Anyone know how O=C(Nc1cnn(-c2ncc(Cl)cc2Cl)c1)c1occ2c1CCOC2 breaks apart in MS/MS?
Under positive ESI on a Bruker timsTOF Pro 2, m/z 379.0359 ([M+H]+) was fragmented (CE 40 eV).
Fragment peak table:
151.0397 | 100 <C8H7O3+>
121.0290 | 55 <C7H5O2+>
217.0615 | 13 <C11H9N2O3+>
159.0561 | 4
93.0343 | 3 <C6H5O+>
133.0284 | 3 <C8H5O2+>
172.9674 | 3
174.9834 | 3
189.0665 | 3
202.9782 | 2
161.0708 | 2
162.0562 | 2
306.0186 | 2
334.0159 | 2 <C15H10Cl2N3O2+>
